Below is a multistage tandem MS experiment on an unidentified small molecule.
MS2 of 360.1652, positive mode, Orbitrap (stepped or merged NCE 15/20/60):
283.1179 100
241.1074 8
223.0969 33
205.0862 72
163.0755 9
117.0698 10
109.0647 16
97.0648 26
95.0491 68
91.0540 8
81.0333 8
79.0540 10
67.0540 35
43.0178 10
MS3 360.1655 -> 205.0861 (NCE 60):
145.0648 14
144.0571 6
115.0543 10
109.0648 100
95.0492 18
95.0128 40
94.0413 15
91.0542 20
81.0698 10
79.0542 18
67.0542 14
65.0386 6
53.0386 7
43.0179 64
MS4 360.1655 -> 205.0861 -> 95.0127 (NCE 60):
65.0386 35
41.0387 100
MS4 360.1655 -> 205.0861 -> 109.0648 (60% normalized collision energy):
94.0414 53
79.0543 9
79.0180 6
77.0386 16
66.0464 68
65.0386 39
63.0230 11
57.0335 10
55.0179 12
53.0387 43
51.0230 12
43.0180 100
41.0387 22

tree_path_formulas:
C16H26NO8+ -(C4H13NO5)-> C12H13O3+ -(C7H10O)-> C5H3O2+
C16H26NO8+ -(C4H13NO5)-> C12H13O3+ -(C5H4O2)-> C7H9O+
adduct: [M+NH4]+
formula: C16H22O8
smiles: CC(=O)OC(C)C(C=CC(O)C(O)C1CC=CC(=O)O1)OC(C)=O
